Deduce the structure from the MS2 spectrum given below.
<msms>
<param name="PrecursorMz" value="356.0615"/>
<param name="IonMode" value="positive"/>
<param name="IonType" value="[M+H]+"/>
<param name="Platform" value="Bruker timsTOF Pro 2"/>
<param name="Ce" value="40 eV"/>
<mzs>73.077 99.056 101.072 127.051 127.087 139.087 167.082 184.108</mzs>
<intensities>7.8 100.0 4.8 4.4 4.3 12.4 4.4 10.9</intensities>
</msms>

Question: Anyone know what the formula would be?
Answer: C14H18BrN3O3
Question: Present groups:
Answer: lactam, urea, benzene ring, piperazine, aryl bromide
Question: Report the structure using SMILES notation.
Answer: O=C(NCC(C)Oc1ccccc1Br)N1CCNC(=O)C1
